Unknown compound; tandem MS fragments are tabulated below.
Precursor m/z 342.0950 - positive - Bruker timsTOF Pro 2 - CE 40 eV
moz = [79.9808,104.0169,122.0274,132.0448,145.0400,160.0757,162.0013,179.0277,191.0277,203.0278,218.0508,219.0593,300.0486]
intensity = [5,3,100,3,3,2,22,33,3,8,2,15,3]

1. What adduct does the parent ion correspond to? [M+H]+
2. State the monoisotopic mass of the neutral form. 341.0868
3. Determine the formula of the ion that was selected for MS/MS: C14H20N3O3S2+
4. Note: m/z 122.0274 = C3H8NO2S+
5. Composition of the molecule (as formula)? C14H19N3O3S2
6. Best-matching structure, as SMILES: CC(C)n1c(SCCCS(N)(=O)=O)nc2ccccc2c1=O
